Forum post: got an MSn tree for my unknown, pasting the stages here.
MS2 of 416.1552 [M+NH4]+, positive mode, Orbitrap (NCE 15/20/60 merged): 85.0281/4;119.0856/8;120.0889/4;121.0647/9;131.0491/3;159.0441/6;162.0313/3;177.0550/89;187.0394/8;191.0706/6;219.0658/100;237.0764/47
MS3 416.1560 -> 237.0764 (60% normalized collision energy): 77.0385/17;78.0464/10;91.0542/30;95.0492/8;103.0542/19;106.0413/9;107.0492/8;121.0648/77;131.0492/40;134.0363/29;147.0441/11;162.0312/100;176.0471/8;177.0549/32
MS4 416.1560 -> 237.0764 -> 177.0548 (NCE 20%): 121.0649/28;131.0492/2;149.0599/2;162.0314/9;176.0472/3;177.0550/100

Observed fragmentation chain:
C18H26NO10+ -(C6H13NO5)-> C12H13O5+ -(C2H4O2)-> C10H9O3+
Which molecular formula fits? C18H22O10
Q: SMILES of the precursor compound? COc1c(OC2OC(CO)C(O)C(O)C2O)c(CCC(=O)O)cc2ccoc12
Proposed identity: Cnidioside B
